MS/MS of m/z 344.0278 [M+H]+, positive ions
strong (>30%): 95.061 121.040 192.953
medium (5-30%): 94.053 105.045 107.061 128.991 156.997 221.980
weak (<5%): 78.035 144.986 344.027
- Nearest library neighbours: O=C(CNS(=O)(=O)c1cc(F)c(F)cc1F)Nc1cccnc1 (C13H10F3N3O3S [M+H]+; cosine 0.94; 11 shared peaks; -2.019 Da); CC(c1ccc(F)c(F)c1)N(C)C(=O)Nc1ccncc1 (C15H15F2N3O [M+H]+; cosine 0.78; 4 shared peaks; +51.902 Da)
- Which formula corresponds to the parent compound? C13H11ClFN3O3S
- Ion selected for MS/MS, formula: C13H12ClFN3O3S+
- Identify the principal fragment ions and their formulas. 221.980 C7H6ClFNO2S+, 192.953 C6H3ClFO2S+, 128.991 C6H3ClF+, 94.053 C5H6N2+
- Predicted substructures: amide, sulfonamide, benzene ring, pyridine, aryl fluoride, aryl chloride
- Deduced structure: O=C(CNS(=O)(=O)c1cc(Cl)ccc1F)Nc1cccnc1
- Identified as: 2-(5-chloro-2-fluorobenzenesulfonamido)-N-(pyridin-3-yl)acetamide
- MS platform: Bruker timsTOF Pro 2
- Energy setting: 40 eV
- Collision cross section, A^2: 179.7
